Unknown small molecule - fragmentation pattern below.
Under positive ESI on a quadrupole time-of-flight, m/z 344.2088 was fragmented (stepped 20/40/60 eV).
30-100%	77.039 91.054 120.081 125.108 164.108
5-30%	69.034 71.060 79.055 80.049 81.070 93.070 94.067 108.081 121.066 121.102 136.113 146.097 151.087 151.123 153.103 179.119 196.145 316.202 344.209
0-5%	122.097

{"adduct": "[M+H]+", "formula": "C18H25N5O2", "groups": "amide, alkyne", "smiles": "C#CCCC1(CCC(=O)NC(C)c2nc(C3CCCCC3)no2)N=N1"}
